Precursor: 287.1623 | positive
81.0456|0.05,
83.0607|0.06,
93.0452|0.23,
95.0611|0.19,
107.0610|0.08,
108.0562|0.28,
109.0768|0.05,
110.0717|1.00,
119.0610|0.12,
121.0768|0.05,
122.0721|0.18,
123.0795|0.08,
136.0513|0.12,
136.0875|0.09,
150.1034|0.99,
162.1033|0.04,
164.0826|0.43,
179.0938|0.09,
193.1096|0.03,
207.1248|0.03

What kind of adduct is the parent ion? [M+H]+
Mass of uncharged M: 286.1542
Formulas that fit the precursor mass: C13H22F4O2 (-2.0 ppm), C14H18N6O (+2.8 ppm), C16H24F2S (-5.8 ppm), C9H18F4N6 (+7.4 ppm), C13H22N2O5 (+7.5 ppm); 20 CHNOPSFCl formulas within 10 ppm
Predicted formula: C14H18N6O
Inferred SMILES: CN(Cc1cnccn1)C1CCN(c2cnn(C)c2)C1=O
Instrument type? Bruker timsTOF Pro 2
Which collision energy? 40 eV
CCS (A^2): 168.1
